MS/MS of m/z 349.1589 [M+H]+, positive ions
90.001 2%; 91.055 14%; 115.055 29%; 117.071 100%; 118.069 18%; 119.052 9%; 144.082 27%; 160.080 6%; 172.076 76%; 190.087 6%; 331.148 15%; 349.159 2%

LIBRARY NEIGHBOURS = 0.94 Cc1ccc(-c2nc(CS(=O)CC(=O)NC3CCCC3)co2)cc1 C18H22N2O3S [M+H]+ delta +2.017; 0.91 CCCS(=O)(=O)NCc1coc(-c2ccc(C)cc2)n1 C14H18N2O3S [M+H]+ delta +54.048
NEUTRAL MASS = 348.1508
FORMULA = C18H24N2O3S
FRAGMENTS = 331.148 C18H23N2O2S+, 172.076 C11H10NO+, 160.080 C7H14NOS+, 144.082 C10H10N+, 118.069 C5H12NS+, 91.055 C7H7+
NEUTRAL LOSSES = H2O (water) to 331.148
SMILES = CCC(CC)NC(=O)CS(=O)Cc1coc(-c2ccc(C)cc2)n1
INSTRUMENT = Bruker timsTOF Pro 2
COLLISION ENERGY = 20/40/60 eV combined
CCS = 182.3
